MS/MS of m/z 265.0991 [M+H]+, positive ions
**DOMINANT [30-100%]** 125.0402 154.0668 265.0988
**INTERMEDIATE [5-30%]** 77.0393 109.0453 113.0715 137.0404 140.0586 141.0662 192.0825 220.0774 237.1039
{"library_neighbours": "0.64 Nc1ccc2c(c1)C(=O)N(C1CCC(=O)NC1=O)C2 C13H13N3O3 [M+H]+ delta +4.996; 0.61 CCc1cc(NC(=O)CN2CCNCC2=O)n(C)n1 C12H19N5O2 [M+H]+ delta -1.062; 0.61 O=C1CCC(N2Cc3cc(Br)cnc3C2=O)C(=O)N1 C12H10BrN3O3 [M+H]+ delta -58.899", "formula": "C13H13FN2O3", "fragments": "237.1039 C12H14FN2O2+, 154.0668 C8H9FNO+, 141.0662 C6H9N2O2+, 125.0402 C7H6FO+, 109.0453 C7H6F+", "diagnostic_ions": "109.0453 = fluorobenzyl", "smiles": "O=C1NC2(CC2)C(=O)NC1Cc1ccc(O)c(F)c1", "instrument": "Bruker timsTOF Pro 2", "collision_energy": "20/40/60 eV combined", "ccs": "160.5"}
